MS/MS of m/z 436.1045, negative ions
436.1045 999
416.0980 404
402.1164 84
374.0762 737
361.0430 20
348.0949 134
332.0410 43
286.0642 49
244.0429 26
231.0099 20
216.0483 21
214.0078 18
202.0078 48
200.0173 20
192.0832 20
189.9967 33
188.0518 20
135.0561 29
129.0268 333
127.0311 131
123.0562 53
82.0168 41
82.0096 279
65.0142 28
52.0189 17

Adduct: [M-H]-
Neutral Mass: 437.1133
Candidate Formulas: C16H31Cl2FNO3PS (-1.3 ppm), C10H22Cl2FN9O5 (+2.9 ppm), C19H18F3N5O2S (-3.6 ppm); 121 CHNOPSFCl formulas within 5 ppm
Formula: C19H18F3N5O2S
Fragments: 416.0980 C19H16F2N5O2S-; 374.0762 C18H14F2N3O2S-; 129.0268 C5H3F2N2-
Neutral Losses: FH (hydrogen fluoride) to 416.0980
Smiles: CC1OCC2(c3cc(NC(=O)c4cnc(C(F)F)cn4)ccc3F)N=C(N)SCC12
Name: Elenbecestat
Instrument: Orbitrap ID-X, MSn scans merged into one pseudo-MS2
Collision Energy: NCE 20/30/40/60 merged
